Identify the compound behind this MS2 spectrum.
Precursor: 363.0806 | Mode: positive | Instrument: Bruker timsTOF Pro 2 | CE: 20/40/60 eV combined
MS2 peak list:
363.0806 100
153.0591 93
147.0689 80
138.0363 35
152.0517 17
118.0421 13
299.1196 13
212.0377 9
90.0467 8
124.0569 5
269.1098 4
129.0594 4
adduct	[M+H]+
formula	C17H15FN2O4S
smiles	O=C1NCCc2ccc(S(=O)(=O)N3CCOc4cccc(F)c43)cc21
